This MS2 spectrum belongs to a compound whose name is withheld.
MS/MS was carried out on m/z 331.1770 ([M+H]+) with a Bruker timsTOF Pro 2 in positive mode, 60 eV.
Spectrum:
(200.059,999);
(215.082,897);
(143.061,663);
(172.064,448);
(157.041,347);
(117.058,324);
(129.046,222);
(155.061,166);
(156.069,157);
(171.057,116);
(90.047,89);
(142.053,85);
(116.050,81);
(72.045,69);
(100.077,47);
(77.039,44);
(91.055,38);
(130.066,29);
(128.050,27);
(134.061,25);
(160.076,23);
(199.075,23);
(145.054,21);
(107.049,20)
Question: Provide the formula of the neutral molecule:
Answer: C17H22N4O3
Question: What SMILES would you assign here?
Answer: O=C(CCNC(=O)c1ccn(-c2cc(C)ccc2OC)n1)N(C)C
